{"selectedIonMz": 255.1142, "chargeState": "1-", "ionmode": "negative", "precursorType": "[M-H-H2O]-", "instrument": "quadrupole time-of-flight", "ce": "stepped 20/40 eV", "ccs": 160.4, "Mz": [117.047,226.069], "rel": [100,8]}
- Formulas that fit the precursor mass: C15H18N2O3 (+1.1 ppm), C10H19ClN6O (+4.2 ppm), C9H19N6O2P (+4.9 ppm); 18 CHNOPSFCl formulas within 10 ppm
- From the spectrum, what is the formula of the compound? C15H18N2O3
- Major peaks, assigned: 117.047 C7H5N2-
- Structural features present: carboxylic acid, amide, nitrile, benzene ring
- So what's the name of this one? 3-[(3-cyanophenyl)carbamoyl]-2,2-diethylpropanoic acid
- Structure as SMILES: CCC(CC)(CC(=O)Nc1cccc(C#N)c1)C(=O)O
